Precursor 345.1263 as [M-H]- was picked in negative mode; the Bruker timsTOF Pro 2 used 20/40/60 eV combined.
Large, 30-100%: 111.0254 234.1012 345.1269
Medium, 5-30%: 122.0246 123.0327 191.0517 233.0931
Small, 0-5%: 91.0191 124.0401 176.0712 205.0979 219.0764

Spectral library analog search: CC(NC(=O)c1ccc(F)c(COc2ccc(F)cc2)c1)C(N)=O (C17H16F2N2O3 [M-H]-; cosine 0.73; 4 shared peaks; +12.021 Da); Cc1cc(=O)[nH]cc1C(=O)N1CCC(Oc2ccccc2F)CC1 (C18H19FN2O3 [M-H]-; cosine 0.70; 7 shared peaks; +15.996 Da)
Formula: C18H19FN2O4
Fragment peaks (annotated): 234.1012 C12H14N2O3-; 123.0327 C6H5NO2-; 111.0254 C6H4FO-
Please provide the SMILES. Fc1ccc(OCc2ccc(C(=O)NC3CCC(=O)N(C)C3)o2)cc1
